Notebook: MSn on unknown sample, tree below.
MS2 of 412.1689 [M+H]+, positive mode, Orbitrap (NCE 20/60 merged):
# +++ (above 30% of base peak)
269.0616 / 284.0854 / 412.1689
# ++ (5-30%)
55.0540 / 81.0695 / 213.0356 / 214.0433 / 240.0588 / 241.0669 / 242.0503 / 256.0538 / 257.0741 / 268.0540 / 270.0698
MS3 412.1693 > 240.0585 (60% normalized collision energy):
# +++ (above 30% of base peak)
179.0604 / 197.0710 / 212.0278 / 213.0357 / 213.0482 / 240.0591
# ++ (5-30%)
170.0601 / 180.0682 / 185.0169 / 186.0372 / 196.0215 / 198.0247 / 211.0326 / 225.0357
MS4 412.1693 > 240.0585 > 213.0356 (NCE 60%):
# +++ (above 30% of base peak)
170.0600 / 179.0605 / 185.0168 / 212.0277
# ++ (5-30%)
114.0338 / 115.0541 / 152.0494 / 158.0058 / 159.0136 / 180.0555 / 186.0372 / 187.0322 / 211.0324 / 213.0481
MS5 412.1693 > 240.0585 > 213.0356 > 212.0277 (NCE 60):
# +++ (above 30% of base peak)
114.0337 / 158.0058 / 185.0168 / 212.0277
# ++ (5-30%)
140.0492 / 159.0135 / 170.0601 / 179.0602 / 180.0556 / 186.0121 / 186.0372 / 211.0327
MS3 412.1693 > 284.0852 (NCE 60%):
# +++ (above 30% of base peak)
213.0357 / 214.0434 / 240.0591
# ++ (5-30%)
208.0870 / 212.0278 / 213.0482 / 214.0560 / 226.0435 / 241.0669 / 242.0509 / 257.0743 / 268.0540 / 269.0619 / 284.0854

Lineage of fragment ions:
C22H26N3O3S+ -(C9H16O3)-> C13H10N3S+ -(C2H3)-> C11H7N3S+ -(H)-> C11H6N3S+
C22H26N3O3S+ -(C7H12O2)-> C15H14N3OS+
- Elemental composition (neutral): C22H25N3O3S
- Compound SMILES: COc1ccc(-c2csc3ncnc(N4CCOCC5(CCOCC5)C4)c23)cc1
